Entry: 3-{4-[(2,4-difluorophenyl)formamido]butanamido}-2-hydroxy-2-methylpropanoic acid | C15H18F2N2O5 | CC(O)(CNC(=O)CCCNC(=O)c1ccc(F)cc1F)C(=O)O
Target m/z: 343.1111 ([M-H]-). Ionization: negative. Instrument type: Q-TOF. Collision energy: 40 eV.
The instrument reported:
Big peaks (> 30 %):
118.0510 [C4H8NO3-] / 113.0207 [C6H3F2-]
Mid-size peaks (5–30 %):
93.0153 / 204.0463 [C11H7FNO2-] / 259.0884 [C14H12FN2O2-] / 241.0777 [C14H10FN2O-] / 100.0403 [C4H6NO2-] / 72.0449 [C3H6NO-] / 203.0624 [C11H8FN2O-]
Small peaks (≤ 5 %):
111.0256 / 98.0250 [C4H4NO2-] / 84.0458 [C4H6NO-] / 242.0633 / 165.0679 / 279.0953 [C14H13F2N2O2-]
Ion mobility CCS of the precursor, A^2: 173.4
